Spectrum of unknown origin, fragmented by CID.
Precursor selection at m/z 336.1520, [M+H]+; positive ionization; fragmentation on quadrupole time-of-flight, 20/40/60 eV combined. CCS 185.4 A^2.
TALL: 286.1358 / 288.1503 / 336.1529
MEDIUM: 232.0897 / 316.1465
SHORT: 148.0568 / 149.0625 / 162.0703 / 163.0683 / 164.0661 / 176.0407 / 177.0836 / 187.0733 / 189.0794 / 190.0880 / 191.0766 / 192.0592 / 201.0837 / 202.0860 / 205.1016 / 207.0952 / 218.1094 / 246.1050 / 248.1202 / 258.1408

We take [M+H]+, so the intact neutral weighs 336.1520 - 1.0073 = 335.1447 Da.
10 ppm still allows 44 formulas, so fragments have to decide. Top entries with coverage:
C8H21F3N7O2P +0.2 ppm, 99%
C17H19F2N3O2 +0.6 ppm, 99%
C10H19F2N9S -1.5 ppm, 99%
Spectrum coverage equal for C17H19F2N3O2 and C10H19F2N9S. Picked C17H19F2N3O2, +0.6 ppm, RDBE 9.
So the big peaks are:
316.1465 C17H19FN3O2+, loss of hydrogen fluoride (FH)
288.1503 C16H19FN3O+, loss of CHFO
Conclusion: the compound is Cc1cc(C)n(-c2ccc(NC(=O)C3(F)CCOCC3)cc2F)n1, formula C17H19F2N3O2.
